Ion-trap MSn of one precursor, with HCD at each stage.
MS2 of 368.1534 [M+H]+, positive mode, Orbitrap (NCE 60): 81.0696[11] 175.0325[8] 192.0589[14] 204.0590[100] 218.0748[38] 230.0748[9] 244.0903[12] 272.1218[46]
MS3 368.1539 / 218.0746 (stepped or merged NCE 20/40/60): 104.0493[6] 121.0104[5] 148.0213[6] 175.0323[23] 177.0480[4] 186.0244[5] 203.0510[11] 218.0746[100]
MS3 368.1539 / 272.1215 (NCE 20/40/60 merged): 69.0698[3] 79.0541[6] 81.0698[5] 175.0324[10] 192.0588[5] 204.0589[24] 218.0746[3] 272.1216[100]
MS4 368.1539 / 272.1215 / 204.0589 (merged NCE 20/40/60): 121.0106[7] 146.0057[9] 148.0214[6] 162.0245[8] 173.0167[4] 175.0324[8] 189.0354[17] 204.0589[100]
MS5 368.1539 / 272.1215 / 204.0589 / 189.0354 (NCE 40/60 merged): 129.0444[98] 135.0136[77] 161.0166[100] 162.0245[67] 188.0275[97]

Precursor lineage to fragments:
C19H22N5OS+, minus C8H10N2O gives C11H12N3S+
C19H22N5OS+, minus C4H4N2O gives C15H18N3S+, minus C5H8 gives C10H10N3S+, minus CH3 gives C9H7N3S+
Formula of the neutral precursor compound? C19H21N5OS
Proposed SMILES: c1cnc(OCC2CCN(c3ncnc4sc5c(c34)CCC5)CC2)cn1
